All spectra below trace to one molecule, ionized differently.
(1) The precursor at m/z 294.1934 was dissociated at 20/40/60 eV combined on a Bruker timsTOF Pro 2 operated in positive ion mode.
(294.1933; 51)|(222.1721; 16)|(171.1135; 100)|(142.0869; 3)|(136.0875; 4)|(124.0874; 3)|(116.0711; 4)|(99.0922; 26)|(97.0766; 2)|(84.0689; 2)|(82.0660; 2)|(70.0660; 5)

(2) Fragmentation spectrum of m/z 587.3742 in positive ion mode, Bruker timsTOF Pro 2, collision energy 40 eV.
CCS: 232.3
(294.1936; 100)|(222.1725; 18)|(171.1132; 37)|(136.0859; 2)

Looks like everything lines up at 293.1861 from 294.1934 as [M+H]+; 293.1835 from 587.3742 as [2M+H]+ neutral.
{"formula": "C14H23N5O2", "fragments": "from the [2M+H]+ precursor, 294.1936 C14H24N5O2+; 222.1725 C11H20N5+; 171.1132 C8H15N2O2+", "smiles": "CC(O)C(=O)N1CCN(Cc2nnc3n2CCCC3)CC1"}
